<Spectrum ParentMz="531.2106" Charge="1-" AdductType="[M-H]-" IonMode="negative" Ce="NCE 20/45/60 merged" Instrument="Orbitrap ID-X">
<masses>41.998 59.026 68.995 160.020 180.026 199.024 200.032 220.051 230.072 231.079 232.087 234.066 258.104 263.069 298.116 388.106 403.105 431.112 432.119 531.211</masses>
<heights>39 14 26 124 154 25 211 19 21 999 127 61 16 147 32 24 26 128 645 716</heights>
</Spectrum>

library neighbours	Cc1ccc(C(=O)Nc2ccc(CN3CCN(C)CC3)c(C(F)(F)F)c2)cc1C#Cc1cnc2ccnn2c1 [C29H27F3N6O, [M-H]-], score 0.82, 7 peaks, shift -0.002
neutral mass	532.2198
candidate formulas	C23H34F6N2O3S (-2.9 ppm), C29H27F3N6O (-3.7 ppm), C23H38Cl2N6O2S (+4.7 ppm); 206 CHNOPSFCl formulas within 5 ppm
formula	C29H27F3N6O
fragments	263.069 C15H10F3O-; 232.087 C15H10N3-; 41.998 CNO-
diagnostic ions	41.998 = cyanate
smiles	c1(C(=O)Nc2ccc(CN3CCN(C)CC3)c(C(F)(F)F)c2)ccc(C)c(C#Cc2cnc3[nH]ncc3c2)c1
